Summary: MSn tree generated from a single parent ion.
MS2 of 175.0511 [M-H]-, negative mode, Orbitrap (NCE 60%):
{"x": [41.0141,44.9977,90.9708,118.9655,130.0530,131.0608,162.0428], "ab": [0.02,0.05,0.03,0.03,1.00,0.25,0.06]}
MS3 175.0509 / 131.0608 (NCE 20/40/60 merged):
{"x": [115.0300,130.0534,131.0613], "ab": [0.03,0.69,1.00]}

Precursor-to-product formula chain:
C9H7N2O2-, minus CO2 gives C8H7N2-
formula	C9H8N2O2
smiles	O=C(O)Cc1ccc2nc[nH]c2c1
